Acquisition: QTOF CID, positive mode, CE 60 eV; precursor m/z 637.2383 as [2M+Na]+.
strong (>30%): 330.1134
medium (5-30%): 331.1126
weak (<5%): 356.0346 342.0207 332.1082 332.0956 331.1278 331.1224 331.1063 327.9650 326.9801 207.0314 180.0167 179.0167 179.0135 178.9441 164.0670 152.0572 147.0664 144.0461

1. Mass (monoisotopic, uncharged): 307.1242
2. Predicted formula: C16H21NO3S
3. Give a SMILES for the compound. C12CCCCC1N(C(=O)CCc1ccsc1)C(C(=O)O)C2
